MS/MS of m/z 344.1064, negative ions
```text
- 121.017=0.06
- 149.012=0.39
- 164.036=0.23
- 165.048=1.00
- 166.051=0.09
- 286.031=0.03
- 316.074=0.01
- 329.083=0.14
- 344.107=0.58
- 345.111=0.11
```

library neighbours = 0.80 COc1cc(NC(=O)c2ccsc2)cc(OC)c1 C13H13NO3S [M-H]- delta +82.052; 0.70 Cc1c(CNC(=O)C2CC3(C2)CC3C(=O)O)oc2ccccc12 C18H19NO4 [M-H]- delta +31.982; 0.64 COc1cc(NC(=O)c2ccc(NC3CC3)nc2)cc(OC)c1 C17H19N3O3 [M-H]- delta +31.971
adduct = [M-H]-
neutral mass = 345.1132
formula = C19H20ClNO3
fragments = 329.083 C18H16ClNO3-, 165.048 C10H10Cl-, 164.036 C8H6NO3-
smiles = COc1ccc(NC(=O)C2(c3cccc(Cl)c3)CCC2)cc1OC
instrument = Bruker timsTOF Pro 2
collision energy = stepped 20/40/60 eV
ccs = 189.3
